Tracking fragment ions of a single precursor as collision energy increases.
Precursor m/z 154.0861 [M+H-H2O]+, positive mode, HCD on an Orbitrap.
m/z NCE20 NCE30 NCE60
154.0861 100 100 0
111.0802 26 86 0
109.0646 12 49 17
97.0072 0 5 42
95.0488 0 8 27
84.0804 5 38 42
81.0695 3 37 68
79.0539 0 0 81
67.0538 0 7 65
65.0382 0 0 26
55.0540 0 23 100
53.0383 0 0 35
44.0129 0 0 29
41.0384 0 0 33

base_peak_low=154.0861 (C8H12NO2+); base_peak_high=55.0540 (C4H7+)
{"fragments": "111.0802 C7H11O+, 109.0646 C7H9O+, 95.0488 C6H7O+, 84.0804 C5H10N+, 81.0695 C6H9+, 79.0539 C6H7+, 67.0538 C5H7+, 65.0382 C5H5+", "formula": "C8H13NO3", "smiles": "CC1(CCC(=O)O)CCC(=O)N1"}
